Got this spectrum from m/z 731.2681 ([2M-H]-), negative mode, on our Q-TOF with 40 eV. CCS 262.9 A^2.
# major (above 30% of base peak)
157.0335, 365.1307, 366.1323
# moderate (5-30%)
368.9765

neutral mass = 366.1362
formula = C16H22N4O4S
